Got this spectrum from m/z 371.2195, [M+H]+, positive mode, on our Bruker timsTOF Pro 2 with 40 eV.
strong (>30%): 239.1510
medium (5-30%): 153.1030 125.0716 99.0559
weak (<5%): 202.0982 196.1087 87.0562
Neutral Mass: 370.2117
Precursor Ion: C19H27N6O2+
Fragments: 239.1510 C11H19N4O2+, 202.0982 C11H12N3O+, 153.1030 C8H13N2O+, 125.0716 C6H9N2O+, 99.0559 C4H7N2O+
Formula: C19H26N6O2
Rdbe: 10
Groups: urea; benzene ring; piperidine; imidazole
Smiles: Cc1nc2ccccc2n1CCNC(=O)N1CCC(N2CCNC2=O)CC1
